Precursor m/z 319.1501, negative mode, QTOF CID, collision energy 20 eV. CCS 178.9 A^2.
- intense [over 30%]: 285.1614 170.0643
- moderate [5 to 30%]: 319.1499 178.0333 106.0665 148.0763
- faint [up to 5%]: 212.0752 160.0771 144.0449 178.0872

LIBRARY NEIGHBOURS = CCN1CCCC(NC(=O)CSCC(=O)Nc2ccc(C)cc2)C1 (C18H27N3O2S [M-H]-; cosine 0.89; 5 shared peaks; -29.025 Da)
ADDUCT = [M-H]-
FORMULA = C17H24N2O2S
FRAGMENTS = 212.0752 C10H14NO2S-; 178.0333 C9H8NOS-; 170.0643 C8H12NOS-; 148.0763 C9H10NO-; 106.0665 C7H8N-
GROUPS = amide; thioether; benzene ring
SMILES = c1cc(NC(=O)CSCC(=O)NC2CCCC2C)ccc1C
